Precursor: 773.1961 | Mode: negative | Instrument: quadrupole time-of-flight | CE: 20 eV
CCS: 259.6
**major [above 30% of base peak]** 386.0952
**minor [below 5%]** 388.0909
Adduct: [2M-H]-
Formula: C16H22ClN3O4S
Precursor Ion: C32H43Cl2N6O8S2-
